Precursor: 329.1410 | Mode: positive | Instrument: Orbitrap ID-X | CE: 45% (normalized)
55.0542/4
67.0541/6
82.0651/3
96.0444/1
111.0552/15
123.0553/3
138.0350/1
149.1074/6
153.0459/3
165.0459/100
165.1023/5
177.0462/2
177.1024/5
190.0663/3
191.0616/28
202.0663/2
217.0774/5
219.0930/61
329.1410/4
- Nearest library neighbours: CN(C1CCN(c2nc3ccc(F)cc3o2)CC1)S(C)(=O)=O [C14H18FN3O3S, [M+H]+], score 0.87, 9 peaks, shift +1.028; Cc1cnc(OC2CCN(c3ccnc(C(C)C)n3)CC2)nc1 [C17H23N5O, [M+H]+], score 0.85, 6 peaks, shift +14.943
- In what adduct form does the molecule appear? [M+H]+
- Candidate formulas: C17H17FN4O2 (+0.5 ppm), C10H25N4O4PS (+0.9 ppm), C13H22F2O7 (+1.1 ppm), C9H21FN6O4S (+2.5 ppm); 24 CHNOPSFCl formulas within 5 ppm
- Best-fit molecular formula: C17H17FN4O2
- Fragment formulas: 219.0930 C12H12FN2O+; 191.0616 C10H8FN2O+; 165.0459 C8H6FN2O+
- Degree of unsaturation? 11
- Functional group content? benzene ring; pyrrolidine; aryl fluoride
- SMILES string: Cc1ccc(OCC2CCN(c3nc4ccc(F)cc4o3)C2)nn1
